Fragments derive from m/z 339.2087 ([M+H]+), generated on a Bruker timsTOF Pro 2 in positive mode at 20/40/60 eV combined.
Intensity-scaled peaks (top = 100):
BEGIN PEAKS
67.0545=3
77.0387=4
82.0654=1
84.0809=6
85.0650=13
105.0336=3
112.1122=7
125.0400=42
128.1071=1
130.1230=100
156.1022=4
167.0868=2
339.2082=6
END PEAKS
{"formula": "C18H27FN2O3", "smiles": "CCN(CC1CCCO1)C(=O)NCc1ccc(OC(C)C)c(F)c1"}
